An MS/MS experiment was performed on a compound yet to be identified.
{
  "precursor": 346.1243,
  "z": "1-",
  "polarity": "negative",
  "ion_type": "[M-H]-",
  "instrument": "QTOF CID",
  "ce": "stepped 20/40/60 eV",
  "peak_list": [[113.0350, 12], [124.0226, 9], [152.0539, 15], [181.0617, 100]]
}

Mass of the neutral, [M-H]- basis: 346.1243 + 1.0073 = 347.1316 Da
formula_candidates=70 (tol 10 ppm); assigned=C17H21N3O3S; error=+3.5 ppm; rdbe=9
Fragment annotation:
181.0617 C8H9N2O3-, loss of C9H11NS
152.0539 C8H10NS-, loss of C9H10N2O3
124.0226 C6H6NS-, loss of C11H14N2O3
113.0350 C4H5N2O2-, loss of C13H15NOS
Substructure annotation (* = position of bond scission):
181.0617 *NC(=O)C(C)NC(=O)c1ccoc1
152.0539 *Cc1nc2c(s1)CCCC2
113.0350 *NC(=O)C(C)NC(*)=O
With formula C17H21N3O3S, the structure that explains the spectrum is CC(NC(=O)c1ccoc1)C(=O)NCCc1nc2c(s1)CCCC2.
